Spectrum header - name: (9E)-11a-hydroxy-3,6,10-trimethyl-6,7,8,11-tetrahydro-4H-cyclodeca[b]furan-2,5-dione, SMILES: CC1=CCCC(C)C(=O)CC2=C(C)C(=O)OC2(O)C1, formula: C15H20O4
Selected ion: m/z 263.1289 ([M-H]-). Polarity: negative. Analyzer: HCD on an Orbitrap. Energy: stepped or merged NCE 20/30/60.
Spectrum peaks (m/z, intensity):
263.1276 : 100 / 245.1173 : 16 / 219.1383 : 52 / 201.1280 : 25 / 191.1438 : 64 / 137.0971 : 19 / 135.0814 : 4 / 125.0243 : 19 / 109.0657 : 5 / 99.0450 : 3 / 55.0186 : 9
